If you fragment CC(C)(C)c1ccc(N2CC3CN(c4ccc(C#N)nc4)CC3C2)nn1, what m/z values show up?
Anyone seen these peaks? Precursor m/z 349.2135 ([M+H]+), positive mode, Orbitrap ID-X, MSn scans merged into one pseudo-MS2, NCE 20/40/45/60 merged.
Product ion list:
Ion m/z | Relative | label
:--- | :--- | :---
349.2131 | 1.00 | C20H25N6+
334.1896 | 0.02 | C19H22N6+
333.1818 | 0.06 | C19H21N6+
319.1662 | 0.03 | C18H19N6+
307.1665 | 0.19 | C17H19N6+
213.1133 | 0.07 | C12H13N4+
184.0866 | 0.03 | C11H10N3+
164.1177 | 0.03 | C9H14N3+
146.0710 | 0.14 | C8H8N3+
138.0910 | 0.03 | 
137.1070 | 0.17 | C8H13N2+
122.0835 | 0.13 | C7H10N2+
121.0757 | 0.03 | C7H9N2+
120.0803 | 0.02 | C8H10N+
107.0601 | 0.07 | C6H7N2+
95.0490 | 0.02 | 
94.0649 | 0.03 | C6H8N+
93.0696 | 0.03 | 
81.0445 | 0.02 | C4H5N2+
80.0493 | 0.06 | C5H6N+
